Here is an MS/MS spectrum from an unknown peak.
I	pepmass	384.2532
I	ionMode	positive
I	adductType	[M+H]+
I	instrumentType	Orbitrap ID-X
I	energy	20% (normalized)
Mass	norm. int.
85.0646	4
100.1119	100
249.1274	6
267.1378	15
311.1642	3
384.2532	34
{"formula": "C24H33NO3", "groups": "ester, tertiary amine, benzene ring", "smiles": "CCN(CC)CCOC(=O)C(Cc1cccc2ccccc12)CC1CCCO1"}
